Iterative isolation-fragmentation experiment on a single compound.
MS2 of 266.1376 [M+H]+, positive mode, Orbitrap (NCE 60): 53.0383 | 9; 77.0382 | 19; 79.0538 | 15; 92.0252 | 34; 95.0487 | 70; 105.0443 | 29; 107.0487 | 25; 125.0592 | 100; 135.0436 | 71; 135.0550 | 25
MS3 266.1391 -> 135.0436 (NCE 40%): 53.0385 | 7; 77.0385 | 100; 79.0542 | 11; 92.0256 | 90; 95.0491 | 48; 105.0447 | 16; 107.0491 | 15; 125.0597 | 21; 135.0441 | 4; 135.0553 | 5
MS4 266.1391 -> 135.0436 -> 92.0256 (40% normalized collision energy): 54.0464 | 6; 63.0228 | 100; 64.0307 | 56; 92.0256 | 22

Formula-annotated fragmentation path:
C14H20NO4+ -(C6H13NO2)-> C8H7O2+ -(C2H3O)-> C6H4O+
Question: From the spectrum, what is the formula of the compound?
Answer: C14H19NO4
Question: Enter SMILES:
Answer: COc1cccc(C(=O)NC(CC(C)C)C(=O)O)c1
Question: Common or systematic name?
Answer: N-(3-methoxybenzoyl)leucine
